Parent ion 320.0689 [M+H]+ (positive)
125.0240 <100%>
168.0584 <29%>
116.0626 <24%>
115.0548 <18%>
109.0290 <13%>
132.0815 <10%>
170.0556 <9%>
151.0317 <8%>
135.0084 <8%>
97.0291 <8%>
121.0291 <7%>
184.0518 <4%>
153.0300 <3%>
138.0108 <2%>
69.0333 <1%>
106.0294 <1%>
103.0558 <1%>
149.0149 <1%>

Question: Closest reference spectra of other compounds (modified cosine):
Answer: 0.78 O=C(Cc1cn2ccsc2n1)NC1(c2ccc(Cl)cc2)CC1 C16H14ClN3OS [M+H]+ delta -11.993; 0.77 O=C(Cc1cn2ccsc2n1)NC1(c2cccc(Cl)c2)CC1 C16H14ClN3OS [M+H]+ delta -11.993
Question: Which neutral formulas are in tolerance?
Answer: C15H6FN7O (-0.5 ppm), C17H9F4NO (-1.3 ppm), C16H14ClNO4 (+1.5 ppm), C14H16ClF2NOS (+2.2 ppm), C12H15F2N3OS2 (-2.6 ppm); 75 CHNOPSFCl formulas within 10 ppm
Question: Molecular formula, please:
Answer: C16H14ClNO4
Question: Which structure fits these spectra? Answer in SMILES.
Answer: O=C(O)Cc1occc1C(=O)NC1(c2ccccc2Cl)CC1
Question: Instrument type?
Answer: Bruker timsTOF Pro 2
Question: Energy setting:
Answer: 40 eV
Question: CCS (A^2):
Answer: 169.7
